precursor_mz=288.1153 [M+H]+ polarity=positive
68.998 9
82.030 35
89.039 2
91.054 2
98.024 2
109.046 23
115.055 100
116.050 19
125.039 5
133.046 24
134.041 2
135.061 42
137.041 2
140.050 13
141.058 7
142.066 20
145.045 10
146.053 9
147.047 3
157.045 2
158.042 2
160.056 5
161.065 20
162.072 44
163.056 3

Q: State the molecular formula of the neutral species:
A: C15H14FN3O2
Q: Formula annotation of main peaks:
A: 135.061 C9H8F+; 133.046 C9H6F+; 109.046 C7H6F+
Q: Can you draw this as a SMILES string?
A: CNC(=O)c1cnc(C=Cc2ccc(F)c(C)c2)[nH]c1=O
Q: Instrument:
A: Bruker timsTOF Pro 2
Q: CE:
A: 60 eV
Q: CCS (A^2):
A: 171.7
